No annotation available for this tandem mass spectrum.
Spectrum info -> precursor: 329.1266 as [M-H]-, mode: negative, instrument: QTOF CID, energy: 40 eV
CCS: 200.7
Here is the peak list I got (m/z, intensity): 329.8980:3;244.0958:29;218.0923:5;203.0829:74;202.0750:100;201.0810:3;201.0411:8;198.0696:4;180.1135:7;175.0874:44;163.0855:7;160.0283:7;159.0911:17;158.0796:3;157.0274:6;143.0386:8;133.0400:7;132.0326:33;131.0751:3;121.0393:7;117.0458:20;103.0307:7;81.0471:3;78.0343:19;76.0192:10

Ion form [M-H]-; neutral M computed as 329.1266 + 1.0073 = 330.1339.
Against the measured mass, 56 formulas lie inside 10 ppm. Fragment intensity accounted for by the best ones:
C13H19FN4O5 -0.2 ppm, 97%
C16H18N4O4 +3.2 ppm, 99%
C14H15FN8O -4.3 ppm, 95%
Final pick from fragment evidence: C16H18N4O4, at +3.2 ppm, RDBE 10.
Top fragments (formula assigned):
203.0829 C11H11N2O2-, loss of C5H6N2O2
202.0750 C11H10N2O2-, loss of C5H7N2O2
201.0411 C9H5N4O2-, loss of C7H12O2
175.0874 C10H11N2O-, loss of C6H6N2O3
133.0400 C7H5N2O-, loss of C9H12N2O3
132.0326 C7H4N2O-, loss of C9H13N2O3
117.0458 C7H5N2-, loss of C9H12N2O4
78.0343 C5H4N-, loss of C11H13N3O4
76.0192 C5H2N-, loss of C11H15N3O4
Matched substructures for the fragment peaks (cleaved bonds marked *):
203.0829 *C(=O)c1cncc(C(=O)NC(*)C(C)C)c1
202.0750 *C(=O)c1cncc(C(=O)NC(*)C(C)C)c1
175.0874 *c1cncc(C(=O)NC(*)C(C)C)c1
78.0343 *c1cncc(*)c1
Conclusion: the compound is CC(C)C(NC(=O)c1cncc(C(=O)O)c1)c1nc(C2CC2)no1, formula C16H18N4O4.
